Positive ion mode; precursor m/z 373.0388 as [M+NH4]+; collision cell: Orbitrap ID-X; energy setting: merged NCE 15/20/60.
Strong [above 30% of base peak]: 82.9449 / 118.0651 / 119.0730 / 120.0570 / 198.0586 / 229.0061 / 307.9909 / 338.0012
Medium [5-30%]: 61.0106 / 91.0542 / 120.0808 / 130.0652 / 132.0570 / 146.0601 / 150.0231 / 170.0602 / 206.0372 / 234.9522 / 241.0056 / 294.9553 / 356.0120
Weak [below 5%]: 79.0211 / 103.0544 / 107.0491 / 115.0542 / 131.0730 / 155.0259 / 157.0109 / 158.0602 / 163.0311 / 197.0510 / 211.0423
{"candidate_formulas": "C12H15Cl2NO5S (+0.5 ppm), C9H16Cl2FNO6S (-2.7 ppm), C13H8Cl2FN5O2 (+3.0 ppm), C12H8ClFN5O3P (+3.5 ppm); 61 CHNOPSFCl formulas within 5 ppm", "formula": "C12H15Cl2NO5S", "rdbe": "5", "class": "Benzenoids > Benzene and substituted derivatives > Benzenesulfonyl compounds", "groups": "amide, sulfone, alcohol, benzene ring", "smiles": "CS(=O)(=O)c1ccc(C(O)C(CO)NC(=O)C(Cl)Cl)cc1", "name": "thiamphenicol"}
